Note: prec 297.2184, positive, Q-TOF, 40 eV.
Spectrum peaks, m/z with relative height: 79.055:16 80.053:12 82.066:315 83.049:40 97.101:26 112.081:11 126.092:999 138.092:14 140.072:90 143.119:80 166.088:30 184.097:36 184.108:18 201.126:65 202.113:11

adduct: [M+H]+
precursor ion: C16H29N2O3+
fragments: 143.119 C7H15N2O+; 140.072 C7H10NO2+; 126.092 C7H12NO+; 83.049 C5H7O+; 82.066 C5H8N+
formula: C16H28N2O3
rdbe: 4
smiles: CC1CCCCC1OCC(=O)N1CCC(CC(N)=O)CC1
